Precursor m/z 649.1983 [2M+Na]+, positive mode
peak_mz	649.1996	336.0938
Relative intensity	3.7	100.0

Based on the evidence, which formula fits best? C14H14F3N3O2. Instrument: Bruker timsTOF Pro 2. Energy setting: 20 eV. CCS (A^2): 252.4.
